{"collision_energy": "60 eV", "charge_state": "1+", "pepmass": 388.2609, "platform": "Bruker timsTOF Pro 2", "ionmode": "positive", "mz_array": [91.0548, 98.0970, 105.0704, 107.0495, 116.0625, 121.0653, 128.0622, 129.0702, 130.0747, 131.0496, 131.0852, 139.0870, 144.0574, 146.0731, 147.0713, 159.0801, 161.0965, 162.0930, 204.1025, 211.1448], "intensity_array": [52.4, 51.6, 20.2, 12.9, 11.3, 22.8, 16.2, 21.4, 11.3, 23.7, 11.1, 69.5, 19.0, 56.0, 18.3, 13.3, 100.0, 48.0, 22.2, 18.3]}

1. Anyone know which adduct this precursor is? [M+H]+
2. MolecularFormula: C22H33N3O3
3. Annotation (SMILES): COc1cccc2c1CCN(C(=O)NC1CCN(CC3CCOC3)CC1)CC2
